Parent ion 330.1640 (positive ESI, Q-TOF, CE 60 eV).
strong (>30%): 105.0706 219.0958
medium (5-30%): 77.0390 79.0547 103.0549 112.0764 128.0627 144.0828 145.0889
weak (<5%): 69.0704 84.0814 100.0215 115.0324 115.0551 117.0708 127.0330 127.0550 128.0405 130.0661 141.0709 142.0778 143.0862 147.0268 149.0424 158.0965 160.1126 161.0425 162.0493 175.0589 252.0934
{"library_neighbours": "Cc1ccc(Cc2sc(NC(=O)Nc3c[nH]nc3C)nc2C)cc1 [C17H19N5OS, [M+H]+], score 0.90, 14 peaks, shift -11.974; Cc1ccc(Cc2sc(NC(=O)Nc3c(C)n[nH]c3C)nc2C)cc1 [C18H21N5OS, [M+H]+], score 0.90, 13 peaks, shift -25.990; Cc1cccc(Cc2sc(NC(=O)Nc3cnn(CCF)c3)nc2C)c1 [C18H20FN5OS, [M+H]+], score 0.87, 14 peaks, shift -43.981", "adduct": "[M+H]+", "candidate_formulas": "C18H23N3OS (+1.6 ppm), C10H22ClF2N7O (+7.5 ppm), C12H23ClF3N5 (-8.2 ppm), C15H27N3OS2 (-8.6 ppm); 39 CHNOPSFCl formulas within 10 ppm", "formula": "C18H23N3OS", "groups": "amide, primary amine, benzene ring, thiazole", "smiles": "Cc1ccc(Cc2sc(NC(=O)C3CCC(N)C3)nc2C)cc1", "name": "3-amino-N-{4-methyl-5-[(4-methylphenyl)methyl]-1,3-thiazol-2-yl}cyclopentane-1-carboxamide"}
